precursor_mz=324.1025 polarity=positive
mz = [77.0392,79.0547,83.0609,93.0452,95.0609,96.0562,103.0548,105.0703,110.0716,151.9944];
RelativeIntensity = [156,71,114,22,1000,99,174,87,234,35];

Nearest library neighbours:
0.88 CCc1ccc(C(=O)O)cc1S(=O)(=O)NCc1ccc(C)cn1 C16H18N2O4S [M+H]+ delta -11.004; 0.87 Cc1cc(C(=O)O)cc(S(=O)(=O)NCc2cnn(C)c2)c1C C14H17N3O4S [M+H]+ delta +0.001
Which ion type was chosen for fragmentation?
[M+H]+
Deduce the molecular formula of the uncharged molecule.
C14H17N3O4S
Key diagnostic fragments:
77.0392 = phenyl
Inferred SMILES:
c1(CC)ccc(C(=O)O)cc1S(=O)(=O)NCc1cnn(C)c1
So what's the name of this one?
4-ethyl-3-{[(1-methyl-1H-pyrazol-4-yl)methyl]sulfamoyl}benzoic acid
Instrument:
Bruker timsTOF Pro 2
Energy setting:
60 eV
CCS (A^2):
165.0
